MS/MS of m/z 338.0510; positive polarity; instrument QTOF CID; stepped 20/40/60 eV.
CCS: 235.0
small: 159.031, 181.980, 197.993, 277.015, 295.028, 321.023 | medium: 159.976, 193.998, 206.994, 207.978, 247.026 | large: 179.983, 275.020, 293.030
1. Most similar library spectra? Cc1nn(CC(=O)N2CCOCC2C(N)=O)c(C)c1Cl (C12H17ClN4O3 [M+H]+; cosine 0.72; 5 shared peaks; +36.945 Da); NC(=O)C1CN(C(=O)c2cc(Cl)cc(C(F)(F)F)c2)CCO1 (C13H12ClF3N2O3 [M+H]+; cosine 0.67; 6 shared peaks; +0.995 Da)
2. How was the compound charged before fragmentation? [M+H]+
3. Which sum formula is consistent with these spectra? C12H11ClF3N3O3
4. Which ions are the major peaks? 293.030 C11H9ClF3N2O2+; 275.020 C11H7ClF3N2O+; 207.978 C7H2ClF3NO+; 206.994 C7H3ClF3N2+; 179.983 C6H2ClF3N+
5. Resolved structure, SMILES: NC(=O)C1(NC(=O)c2ncc(C(F)(F)F)cc2Cl)CCOC1
